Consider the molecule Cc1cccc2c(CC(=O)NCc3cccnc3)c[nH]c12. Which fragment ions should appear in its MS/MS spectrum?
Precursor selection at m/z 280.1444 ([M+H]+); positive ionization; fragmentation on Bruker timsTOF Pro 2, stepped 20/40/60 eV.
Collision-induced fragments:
(80.0497; 4)|(91.0545; 4)|(92.0499; 15)|(93.0574; 17)|(109.0764; 30)|(115.0546; 6)|(135.0557; 26)|(142.0656; 5)|(143.0730; 9)|(144.0812; 100)|
(235.1234; 5)|(280.1452; 61)
CCS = 161.0
